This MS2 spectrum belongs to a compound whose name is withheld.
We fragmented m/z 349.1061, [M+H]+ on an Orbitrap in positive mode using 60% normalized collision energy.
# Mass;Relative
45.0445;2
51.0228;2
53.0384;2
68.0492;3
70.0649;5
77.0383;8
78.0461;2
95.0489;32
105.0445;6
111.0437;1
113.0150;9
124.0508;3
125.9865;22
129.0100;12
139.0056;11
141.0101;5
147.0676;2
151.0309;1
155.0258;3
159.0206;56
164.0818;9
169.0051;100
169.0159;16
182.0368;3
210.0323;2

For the [M+H]+ case the neutral comes to 349.1061 - 1.0073 = 348.0988 Da.
Accurate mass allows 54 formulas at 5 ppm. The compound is C16H17ClN4O3 (-0.3 ppm, 10 rings plus double bonds).
Major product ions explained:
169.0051 C8H6ClO2+, loss of C8H12N4O
164.0818 C8H10N3O+, loss of C8H8ClNO2
141.0101 C7H6ClO+, loss of C9H12N4O2
129.0100 C6H6ClO+, loss of C10H12N4O2
113.0150 C6H6Cl+, loss of C10H12N4O3
77.0383 C6H5+, loss of C10H13ClN4O3; phenyl
70.0649 C4H8N+, loss of C12H10ClN3O3; pyrrolinium (proline/pyrrolidine immonium)
Bond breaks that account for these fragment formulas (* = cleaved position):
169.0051 *C(=O)c1ccc(Cl)c(OC)c1
164.0818 *C1CCN(c2cc(=O)[nH]cn2)C1
141.0101 *c1ccc(Cl)c(OC)c1
129.0100 *Oc1cc(*)ccc1Cl
Pretty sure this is COc1cc(C(=O)NC2CCN(c3cc(=O)[nH]cn3)C2)ccc1Cl - formula checks out as C16H17ClN4O3.
